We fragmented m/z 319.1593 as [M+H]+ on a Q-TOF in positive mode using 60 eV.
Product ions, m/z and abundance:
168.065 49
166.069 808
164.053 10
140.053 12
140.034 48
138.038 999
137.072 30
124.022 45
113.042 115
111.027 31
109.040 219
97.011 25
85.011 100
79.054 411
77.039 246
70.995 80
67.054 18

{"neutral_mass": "318.1514", "precursor_ion": "C16H23N4OS+", "fragments": "166.069 C9H12NS+, 138.038 C7H8NS+, 124.022 C6H6NS+, 109.040 C5H5N2O+", "formula": "C16H22N4OS", "rdbe": "8", "groups": "amide; pyrazole; thiazole", "smiles": "c1c(C)nn(CC)c1C(=O)NC(C)c1nc2c(s1)CCCC2", "name": "1-ethyl-3-methyl-N-[1-(4,5,6,7-tetrahydro-1,3-benzothiazol-2-yl)ethyl]-1H-pyrazole-5-carboxamide"}
